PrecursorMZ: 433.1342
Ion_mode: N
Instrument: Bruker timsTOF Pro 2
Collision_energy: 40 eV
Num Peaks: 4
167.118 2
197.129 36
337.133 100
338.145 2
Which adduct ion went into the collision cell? [M+HCOO]-. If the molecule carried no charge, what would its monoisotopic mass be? 388.1365. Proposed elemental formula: C18H23ClF2N2O3. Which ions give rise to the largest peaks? 337.133 C17H22ClN2O3-, 197.129 C10H17N2O2-. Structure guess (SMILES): O=C(NCc1cc(Cl)ccc1OC(F)F)C1COCCN1C1CCCC1.
